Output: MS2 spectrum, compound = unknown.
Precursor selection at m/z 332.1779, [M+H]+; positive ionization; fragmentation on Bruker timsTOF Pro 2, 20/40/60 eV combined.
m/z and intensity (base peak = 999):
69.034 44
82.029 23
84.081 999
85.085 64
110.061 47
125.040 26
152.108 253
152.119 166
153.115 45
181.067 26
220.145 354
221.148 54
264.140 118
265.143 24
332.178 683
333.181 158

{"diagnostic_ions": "84.081 = tetrahydropyridinium (piperidine type)", "formula": "C18H22FN3O2", "rdbe": "9", "smiles": "O=C(CCCOc1cccc(F)c1)N1CCCC(n2cccn2)C1"}
